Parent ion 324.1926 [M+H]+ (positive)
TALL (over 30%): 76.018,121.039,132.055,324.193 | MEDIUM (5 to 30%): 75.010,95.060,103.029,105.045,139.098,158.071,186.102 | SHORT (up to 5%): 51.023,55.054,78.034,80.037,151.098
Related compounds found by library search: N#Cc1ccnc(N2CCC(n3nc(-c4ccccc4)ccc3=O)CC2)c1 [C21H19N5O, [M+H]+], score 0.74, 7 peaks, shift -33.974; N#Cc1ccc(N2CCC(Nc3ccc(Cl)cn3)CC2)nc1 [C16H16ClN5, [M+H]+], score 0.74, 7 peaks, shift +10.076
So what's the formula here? C17H21N7
Structural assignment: C1(Nc2cc(N(C)C)ncn2)CCN(c2cc(C#N)ccn2)CC1
MS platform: Orbitrap ID-X, MSn scans merged into one pseudo-MS2
Energy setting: stepped or merged NCE 20/40/45/60
